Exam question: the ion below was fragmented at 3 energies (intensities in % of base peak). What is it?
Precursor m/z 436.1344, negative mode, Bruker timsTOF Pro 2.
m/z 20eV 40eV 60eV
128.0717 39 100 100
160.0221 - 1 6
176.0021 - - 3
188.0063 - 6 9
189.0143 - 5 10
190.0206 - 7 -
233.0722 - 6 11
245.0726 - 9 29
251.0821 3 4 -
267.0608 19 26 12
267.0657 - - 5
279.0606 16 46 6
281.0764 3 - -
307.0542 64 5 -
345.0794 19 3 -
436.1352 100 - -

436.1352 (C23H22N3O4S-) dominates at low energy and 128.0717 (C6H10NO2-) at high energy.
1. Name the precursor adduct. [M-H]-
2. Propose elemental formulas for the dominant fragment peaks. 345.0794 C16H15N3O4S-, 307.0542 C17H11N2O2S-, 279.0606 C16H11N2OS-, 267.0608 C15H11N2OS-, 233.0722 C15H9N2O-, 189.0143 C9H5N2OS-, 128.0717 C6H10NO2-
3. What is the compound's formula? C23H23N3O4S
4. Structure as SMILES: O=C(O)C1CCN(C(=O)CSc2nc3ccccc3c(=O)n2Cc2ccccc2)CC1
5. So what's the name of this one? 1-{2-[(3-benzyl-4-oxo-3,4-dihydroquinazolin-2-yl)sulfanyl]acetyl}piperidine-4-carboxylic acid
